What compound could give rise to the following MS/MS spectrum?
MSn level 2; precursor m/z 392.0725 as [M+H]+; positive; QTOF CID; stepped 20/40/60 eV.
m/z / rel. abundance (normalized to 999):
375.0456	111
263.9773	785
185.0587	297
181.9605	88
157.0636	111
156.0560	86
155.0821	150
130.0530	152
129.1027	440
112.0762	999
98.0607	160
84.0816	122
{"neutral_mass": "391.0644", "precursor_ion": "C16H19BrN5O2+", "fragments": "375.0456 C16H16BrN4O2+, 263.9773 C10H7BrN3O+, 156.0560 C9H6N3+, 155.0821 C7H11N2O2+, 129.1027 C6H13N2O+, 112.0762 C6H10NO+, 98.0607 C5H8NO+, 84.0816 C5H10N+", "neutral_losses": "H3N (ammonia) to 375.0456", "formula": "C16H18BrN5O2", "rdbe": "10", "groups": "amide; urea; benzene ring; pyrazole; aryl bromide", "smiles": "CN(C(=O)Nc1cnn(-c2ccccc2Br)c1)C1CC(C(N)=O)C1"}
